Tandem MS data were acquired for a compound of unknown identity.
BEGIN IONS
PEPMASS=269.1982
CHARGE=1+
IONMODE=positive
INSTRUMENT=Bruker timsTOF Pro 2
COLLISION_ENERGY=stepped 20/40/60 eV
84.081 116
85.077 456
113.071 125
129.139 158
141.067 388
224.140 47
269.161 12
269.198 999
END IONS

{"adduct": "[M+H]+", "formula": "C13H24N4O2", "smiles": "C1CCC(N(C)C)CN1C(=O)CN1CCNCC1=O", "name": "1-{2-[3-(dimethylamino)piperidin-1-yl]-2-oxoethyl}piperazin-2-one"}
